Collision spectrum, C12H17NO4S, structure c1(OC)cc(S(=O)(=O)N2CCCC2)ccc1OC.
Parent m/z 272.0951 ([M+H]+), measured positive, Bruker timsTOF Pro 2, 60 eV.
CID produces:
m/z	65.0387	66.0466	77.0388	79.0184	79.0547	92.0258	94.0416	95.0129	107.0132	110.0361	121.0288	122.0361
Relative	13	27	100	10	10	41	23	20	43	14	37	13
CCS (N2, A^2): 158.1
